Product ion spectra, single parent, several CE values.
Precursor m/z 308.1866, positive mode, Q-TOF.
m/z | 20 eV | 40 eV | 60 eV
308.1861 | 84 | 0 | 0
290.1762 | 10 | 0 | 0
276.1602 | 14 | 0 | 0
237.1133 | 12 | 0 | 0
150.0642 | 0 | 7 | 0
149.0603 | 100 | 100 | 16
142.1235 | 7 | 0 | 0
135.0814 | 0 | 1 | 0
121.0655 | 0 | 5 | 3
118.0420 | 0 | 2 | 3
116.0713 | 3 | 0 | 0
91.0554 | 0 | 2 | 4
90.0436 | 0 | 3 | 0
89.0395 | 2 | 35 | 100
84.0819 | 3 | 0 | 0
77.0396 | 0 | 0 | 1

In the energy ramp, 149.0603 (C9H9O2+) starts as the base peak and 89.0395 (C7H5+) ends as it.
adduct: [M+H]+
formula: C17H25NO4
smiles: COCc1ccc(C(=O)N2CC(COC)OC(C)(C)C2)cc1
